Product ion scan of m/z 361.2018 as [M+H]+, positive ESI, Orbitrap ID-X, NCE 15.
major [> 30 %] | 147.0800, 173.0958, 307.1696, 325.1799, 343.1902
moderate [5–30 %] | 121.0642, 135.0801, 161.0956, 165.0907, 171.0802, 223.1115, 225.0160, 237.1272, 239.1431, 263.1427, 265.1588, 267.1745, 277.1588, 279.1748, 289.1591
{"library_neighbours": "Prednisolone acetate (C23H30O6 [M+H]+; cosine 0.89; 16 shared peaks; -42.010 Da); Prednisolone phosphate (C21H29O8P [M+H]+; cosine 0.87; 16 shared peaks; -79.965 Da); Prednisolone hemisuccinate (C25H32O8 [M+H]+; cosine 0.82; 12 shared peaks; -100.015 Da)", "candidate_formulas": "C21H28O5 (+2.4 ppm), C11H29FN6O4S (-2.7 ppm), C16H29ClF4N2 (-2.8 ppm); 25 CHNOPSFCl formulas within 5 ppm", "formula": "C21H28O5", "fragments": "343.1902 C21H27O4+; 325.1799 C21H25O3+; 307.1696 C21H23O2+; 173.0958 C12H13O+; 147.0800 C10H11O+", "class": "Hydroxysteroids", "groups": "ketone, alcohol, steroid-type tetracycle", "name": "prednisolone", "smiles": "CC12C=CC(=O)C=C1CCC1C2C(O)CC2(C)C1CCC2(O)C(=O)CO"}
